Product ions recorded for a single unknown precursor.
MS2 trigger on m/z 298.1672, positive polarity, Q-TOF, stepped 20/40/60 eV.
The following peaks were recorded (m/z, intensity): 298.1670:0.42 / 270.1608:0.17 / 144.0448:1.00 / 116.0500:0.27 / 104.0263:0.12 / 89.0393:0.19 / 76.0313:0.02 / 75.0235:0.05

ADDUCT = [M+H]+
FORMULA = C16H19N5O
SMILES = O=C(c1ccc(-n2ccnn2)cc1)N1CCCC2CNCC21
